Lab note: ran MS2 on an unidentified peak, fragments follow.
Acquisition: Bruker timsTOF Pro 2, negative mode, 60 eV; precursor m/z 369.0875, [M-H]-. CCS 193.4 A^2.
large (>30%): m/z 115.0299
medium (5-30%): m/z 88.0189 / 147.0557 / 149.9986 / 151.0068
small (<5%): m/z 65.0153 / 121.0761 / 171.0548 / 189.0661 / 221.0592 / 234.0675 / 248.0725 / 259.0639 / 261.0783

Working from [M-H]-: M = 369.0875 + 1.0073 = 370.0948 Da.
Accurate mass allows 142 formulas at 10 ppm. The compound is C17H15ClN6O2 (+0.7 ppm, 13 rings plus double bonds).
Fragment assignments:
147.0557 C8H7N2O-, loss of C9H7ClN4O
121.0761 C7H9N2-, loss of C10H5ClN4O2
Fragment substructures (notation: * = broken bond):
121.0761 *Nc1ccc(C)c(N*)c1
Annotated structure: 2-chloro-N-(3-acetamido-4-methylphenyl)-4-(1H-1,2,3,4-tetrazol-1-yl)benzamide (C17H15ClN6O2), CC(=O)Nc1cc(NC(=O)c2ccc(-n3cnnn3)cc2Cl)ccc1C
